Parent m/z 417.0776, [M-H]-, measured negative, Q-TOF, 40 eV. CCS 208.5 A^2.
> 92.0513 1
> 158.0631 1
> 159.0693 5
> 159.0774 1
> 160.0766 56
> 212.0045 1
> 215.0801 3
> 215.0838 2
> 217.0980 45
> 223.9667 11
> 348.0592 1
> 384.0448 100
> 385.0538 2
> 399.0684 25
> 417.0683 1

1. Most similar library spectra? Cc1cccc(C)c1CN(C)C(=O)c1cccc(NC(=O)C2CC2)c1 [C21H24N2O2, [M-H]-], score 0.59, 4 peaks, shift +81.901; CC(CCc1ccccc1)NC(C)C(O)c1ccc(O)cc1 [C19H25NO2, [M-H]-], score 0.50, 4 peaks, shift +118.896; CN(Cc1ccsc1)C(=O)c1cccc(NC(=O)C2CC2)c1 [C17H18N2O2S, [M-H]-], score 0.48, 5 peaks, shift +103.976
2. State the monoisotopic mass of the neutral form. 418.0851
3. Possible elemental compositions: C21H20Cl2N2O3 (-0.5 ppm), C12H22Cl2FN6O3P (-0.8 ppm), C22H15ClF4N2 (-2.7 ppm), C14H25Cl2FN4OS2 (+4.3 ppm), C31H14S (+7.8 ppm); 272 CHNOPSFCl formulas within 10 ppm
4. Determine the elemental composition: C21H20Cl2N2O3
5. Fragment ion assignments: 399.0684 C21H17Cl2N2O2-; 384.0448 C20H14Cl2N2O2-; 223.9667 C10H4Cl2NO-; 217.0980 C12H13N2O2-; 160.0766 C10H10NO-
6. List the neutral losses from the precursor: H2O (water) to 399.0684
7. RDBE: 12
8. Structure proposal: CN(C(=O)c1ccc(NC(=O)C2CC2)cc1)C1c2cc(Cl)cc(Cl)c2CC1O
